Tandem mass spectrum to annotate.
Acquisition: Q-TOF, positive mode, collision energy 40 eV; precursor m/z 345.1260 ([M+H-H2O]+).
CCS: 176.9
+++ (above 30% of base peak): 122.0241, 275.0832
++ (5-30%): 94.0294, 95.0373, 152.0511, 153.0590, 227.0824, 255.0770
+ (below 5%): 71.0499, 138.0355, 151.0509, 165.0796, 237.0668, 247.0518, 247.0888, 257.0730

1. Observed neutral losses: C4H8O2 (C4H8O2) to 257.0730
2. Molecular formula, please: C18H22N2O4S
3. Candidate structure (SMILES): COc1cc2c(cc1OC)C(CC(=O)O)N(Cc1csc(C)n1)CC2
4. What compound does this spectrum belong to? 2-{6,7-dimethoxy-2-[(2-methyl-1,3-thiazol-4-yl)methyl]-1,2,3,4-tetrahydroisoquinolin-1-yl}acetic acid
